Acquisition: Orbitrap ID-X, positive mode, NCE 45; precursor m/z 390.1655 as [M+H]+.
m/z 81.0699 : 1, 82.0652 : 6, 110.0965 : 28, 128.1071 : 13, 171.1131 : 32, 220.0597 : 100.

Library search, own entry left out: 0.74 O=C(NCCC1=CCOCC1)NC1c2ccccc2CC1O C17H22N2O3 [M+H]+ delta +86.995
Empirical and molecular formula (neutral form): C20H24FN3O2S
Formula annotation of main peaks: 220.0597 C12H11FNS+, 171.1131 C8H15N2O2+, 128.1071 C7H14NO+, 110.0965 C7H12N+, 82.0652 C5H8N+
What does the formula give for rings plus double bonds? 10
Tentative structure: CC(C)(NC(=O)OC1CN2CCC1CC2)c1csc(-c2ccc(F)cc2)n1
Compound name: Ibiglustat
